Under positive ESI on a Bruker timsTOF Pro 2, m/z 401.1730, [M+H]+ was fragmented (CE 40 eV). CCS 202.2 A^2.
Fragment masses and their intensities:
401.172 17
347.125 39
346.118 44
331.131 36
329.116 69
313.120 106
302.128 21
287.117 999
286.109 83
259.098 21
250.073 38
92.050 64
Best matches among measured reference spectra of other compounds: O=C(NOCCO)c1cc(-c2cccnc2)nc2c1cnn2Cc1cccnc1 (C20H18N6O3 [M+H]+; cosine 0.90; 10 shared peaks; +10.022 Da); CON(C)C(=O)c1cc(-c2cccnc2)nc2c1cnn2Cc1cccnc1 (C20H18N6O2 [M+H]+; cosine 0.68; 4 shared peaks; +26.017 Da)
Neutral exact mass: 400.1648
Chemical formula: C22H20N6O2
Which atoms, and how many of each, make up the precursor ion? C22H21N6O2+
Which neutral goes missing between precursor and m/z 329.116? C4H8O
SMILES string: O=C(NOCC1CC1)c1cc(-c2cccnc2)nc2c1cnn2Cc1cccnc1
